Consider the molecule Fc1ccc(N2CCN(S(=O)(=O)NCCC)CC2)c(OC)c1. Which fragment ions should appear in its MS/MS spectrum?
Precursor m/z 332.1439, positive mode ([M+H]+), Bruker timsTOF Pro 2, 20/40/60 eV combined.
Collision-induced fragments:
High [>30%]: 211.125; 168.083 [C9H11FNO+]
Mid [5-30%]: 209.109 [C11H14FN2O+]; 153.059; 152.051 [C8H7FNO+]; 138.035 [C7H5FNO+]
Low [<5%]: 332.145 [C14H23FN3O3S+]; 273.071 [C11H14FN2O3S+]; 166.066 [C9H9FNO+]; 139.044; 136.056 [C8H7FN+]
